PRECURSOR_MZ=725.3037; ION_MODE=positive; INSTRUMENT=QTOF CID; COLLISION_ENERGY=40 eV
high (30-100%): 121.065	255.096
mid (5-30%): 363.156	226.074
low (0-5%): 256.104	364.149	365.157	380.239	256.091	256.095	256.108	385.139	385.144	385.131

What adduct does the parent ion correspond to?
[2M+H]+
Chemical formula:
C18H22N2O6
MS2 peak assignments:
363.156 C18H23N2O6+; 255.096 C11H15N2O5+; 121.065 C8H9O+
Report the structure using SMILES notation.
COc1ccc(CN2CC(C(=O)N3CCOC(C(=O)O)C3)CC2=O)cc1
